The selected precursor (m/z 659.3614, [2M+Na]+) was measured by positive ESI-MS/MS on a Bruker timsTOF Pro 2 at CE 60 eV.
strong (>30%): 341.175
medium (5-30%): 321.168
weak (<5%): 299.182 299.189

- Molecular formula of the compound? C17H23FN4O
- Rings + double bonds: 8
